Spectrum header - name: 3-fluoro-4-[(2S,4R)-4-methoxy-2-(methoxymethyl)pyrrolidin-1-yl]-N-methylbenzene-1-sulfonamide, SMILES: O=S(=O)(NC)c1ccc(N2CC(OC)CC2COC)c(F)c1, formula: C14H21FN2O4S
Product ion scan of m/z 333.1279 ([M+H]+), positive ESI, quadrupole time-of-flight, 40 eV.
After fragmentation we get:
m/e = 109.046; 134.041; 135.051; 136.057; 148.057; 174.072; 175.080; 176.087; 177.095; 182.062; 192.083; 207.106; 215.029; 217.045; 267.060; 269.076
relative abundance = 9; 11; 10; 65; 19; 28; 84; 45; 13; 7; 8; 6; 47; 24; 10; 100
ion = C7H6F+; -; -; C8H7FN+; C9H7FN+; C11H9FN+; -; C11H11FN+; -; -; C11H11FNO+; -; C8H8FN2O2S+; C8H10FN2O2S+; C12H12FN2O2S+; C12H14FN2O2S+
